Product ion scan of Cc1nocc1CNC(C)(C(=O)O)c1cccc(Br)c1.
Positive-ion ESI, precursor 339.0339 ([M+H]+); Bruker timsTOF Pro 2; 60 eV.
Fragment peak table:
mz,intensity
180.9658,55
148.0536,82
147.0449,84
103.0564,13
102.0473,100
96.0454,49
91.0553,27
